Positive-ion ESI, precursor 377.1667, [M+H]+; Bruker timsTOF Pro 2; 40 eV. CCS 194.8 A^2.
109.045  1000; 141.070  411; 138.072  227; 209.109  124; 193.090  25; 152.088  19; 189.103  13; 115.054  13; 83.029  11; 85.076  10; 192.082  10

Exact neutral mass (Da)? 376.1587. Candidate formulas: C14H30ClFN2O4S (-1.2 ppm), C23H21FN2O2 (+1.9 ppm), C15H22F6N2O2 (+2.3 ppm), C11H24N10OS2 (+4.9 ppm), C14H25ClN6O4 (-8.4 ppm); 97 CHNOPSFCl formulas within 10 ppm. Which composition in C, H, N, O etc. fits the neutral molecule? C23H21FN2O2. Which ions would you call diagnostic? 109.045 = fluorobenzyl. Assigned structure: O=C(Cc1ccc2ccccc2c1)NC1CCN(Cc2ccc(F)cc2)C1=O. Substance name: N-{1-[(4-fluorophenyl)methyl]-2-oxopyrrolidin-3-yl}-2-(naphthalen-2-yl)acetamide.
